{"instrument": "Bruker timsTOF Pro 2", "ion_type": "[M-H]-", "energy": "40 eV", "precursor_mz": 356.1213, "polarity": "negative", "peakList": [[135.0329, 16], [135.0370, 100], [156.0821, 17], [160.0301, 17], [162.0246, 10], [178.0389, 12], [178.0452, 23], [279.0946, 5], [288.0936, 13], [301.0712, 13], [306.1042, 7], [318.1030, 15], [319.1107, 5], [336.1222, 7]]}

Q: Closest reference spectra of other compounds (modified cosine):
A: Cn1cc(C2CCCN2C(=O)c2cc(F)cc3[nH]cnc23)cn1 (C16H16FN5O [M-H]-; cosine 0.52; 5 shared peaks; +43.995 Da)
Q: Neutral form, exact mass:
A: 357.1289
Q: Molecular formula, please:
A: C19H17F2N3O2
Q: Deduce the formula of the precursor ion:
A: C19H16F2N3O2-
Q: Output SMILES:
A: O=C(c1cc(F)cc2[nH]cnc12)N1CC(c2ccccc2)C(F)(CO)C1
